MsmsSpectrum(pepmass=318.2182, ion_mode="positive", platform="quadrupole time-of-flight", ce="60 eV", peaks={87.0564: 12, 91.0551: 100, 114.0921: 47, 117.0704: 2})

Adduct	[M+H]+
Neutral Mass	317.2103
Formula	C18H27N3O2
Fragments	114.0921 C6H12NO+; 91.0551 C7H7+; 87.0564 C3H7N2O+
Smiles	CC(C)C(=O)NCCNC(=O)NC(c1ccccc1)C1CCC1
